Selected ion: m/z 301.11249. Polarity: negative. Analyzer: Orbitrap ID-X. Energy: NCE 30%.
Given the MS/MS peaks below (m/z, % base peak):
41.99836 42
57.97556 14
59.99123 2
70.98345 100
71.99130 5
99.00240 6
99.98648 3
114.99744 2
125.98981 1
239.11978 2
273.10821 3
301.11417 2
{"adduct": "[M-H]-", "formula": "C15H18N4OS", "smiles": "Cc1ccc(C)c(C2CCCN2C(=O)Nc2cnns2)c1"}
